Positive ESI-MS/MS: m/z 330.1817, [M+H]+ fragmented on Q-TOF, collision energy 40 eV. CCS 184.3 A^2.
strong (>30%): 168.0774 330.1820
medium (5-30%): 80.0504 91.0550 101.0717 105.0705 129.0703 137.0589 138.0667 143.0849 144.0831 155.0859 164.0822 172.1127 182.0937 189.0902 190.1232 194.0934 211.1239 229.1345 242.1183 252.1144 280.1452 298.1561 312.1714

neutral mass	329.1739
fragments	298.1561 C17H20N3O2+; 190.1232 C12H16NO+; 172.1127 C12H14N+; 168.0774 C7H10N3O2+; 164.0822 C8H10N3O+; 129.0703 C10H9+; 105.0705 C8H9+; 91.0550 C7H7+
formula	C18H23N3O3
smiles	COCc1nc(O)cc(N2CCC(CO)(c3ccccc3)CC2)n1
